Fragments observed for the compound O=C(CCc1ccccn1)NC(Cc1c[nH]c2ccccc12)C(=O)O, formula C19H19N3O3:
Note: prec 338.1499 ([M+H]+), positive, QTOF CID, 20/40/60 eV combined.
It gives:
BIG PEAKS: 106.066 134.061
MID-SIZE PEAKS: 78.035
SMALL PEAKS: 338.151
